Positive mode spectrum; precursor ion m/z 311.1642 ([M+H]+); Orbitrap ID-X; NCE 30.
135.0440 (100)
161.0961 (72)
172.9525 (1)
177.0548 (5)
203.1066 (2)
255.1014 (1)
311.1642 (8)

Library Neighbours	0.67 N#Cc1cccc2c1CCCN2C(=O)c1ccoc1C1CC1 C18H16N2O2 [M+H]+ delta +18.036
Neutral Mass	310.1569
Formula	C20H22O3
Fragments	177.0548 C10H9O3+, 161.0961 C11H13O+, 135.0440 C8H7O2+
Smiles	COc1ccc(C(=O)CC(=O)c2ccc(C(C)(C)C)cc2)cc1
Name	Avobenzone
